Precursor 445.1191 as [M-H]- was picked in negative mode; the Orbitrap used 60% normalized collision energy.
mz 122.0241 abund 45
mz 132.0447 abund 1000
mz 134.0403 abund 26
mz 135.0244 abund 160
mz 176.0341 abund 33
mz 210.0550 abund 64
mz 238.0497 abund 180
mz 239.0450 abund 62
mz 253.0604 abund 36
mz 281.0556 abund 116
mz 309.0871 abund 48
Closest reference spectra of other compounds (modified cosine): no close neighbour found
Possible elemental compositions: C18H16F2N8O4 (+0.3 ppm), C25H19FN2O5 (-3.2 ppm), C15H29Cl2F4N2O2P (-3.6 ppm), C12H18F4N8O6 (-4.9 ppm); 152 CHNOPSFCl formulas within 5 ppm
Formula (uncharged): C25H19FN2O5
Enter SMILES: O=C(Cc1ccc(F)cc1)Nc1c(C(=O)Nc2ccc3c(c2)OCCO3)oc2ccccc12
